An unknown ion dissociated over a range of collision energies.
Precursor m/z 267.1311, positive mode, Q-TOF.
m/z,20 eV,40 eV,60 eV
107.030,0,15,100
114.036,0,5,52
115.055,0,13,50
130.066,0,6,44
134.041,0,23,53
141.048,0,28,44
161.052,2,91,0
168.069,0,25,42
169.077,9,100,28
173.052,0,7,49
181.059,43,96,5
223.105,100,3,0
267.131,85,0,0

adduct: [M+H]+
fragments: 223.105 C12H13F2N2+; 181.059 C9H7F2N2+; 169.077 C11H9N2+; 161.052 C9H6FN2+
formula: C14H16F2N2O
smiles: CC1CN(c2cccc(C(F)F)c2C#N)CCCO1
